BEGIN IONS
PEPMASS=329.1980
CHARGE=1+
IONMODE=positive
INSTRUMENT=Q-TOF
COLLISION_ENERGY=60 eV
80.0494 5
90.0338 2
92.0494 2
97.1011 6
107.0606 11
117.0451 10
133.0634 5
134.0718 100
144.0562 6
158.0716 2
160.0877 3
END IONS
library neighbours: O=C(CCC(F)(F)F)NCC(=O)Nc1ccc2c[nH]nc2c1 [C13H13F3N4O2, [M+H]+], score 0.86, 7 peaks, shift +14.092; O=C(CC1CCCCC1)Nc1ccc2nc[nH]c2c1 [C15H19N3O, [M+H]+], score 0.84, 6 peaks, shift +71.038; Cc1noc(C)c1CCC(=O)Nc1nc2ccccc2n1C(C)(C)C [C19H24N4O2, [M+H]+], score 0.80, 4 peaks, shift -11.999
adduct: [M+H]+
formula: C18H24N4O2
smiles: CC(NC(=O)CC1CCCCC1)C(=O)Nc1cccc2[nH]cnc12
name: N-(1H-1,3-benzodiazol-4-yl)-2-(2-cyclohexylacetamido)propanamide
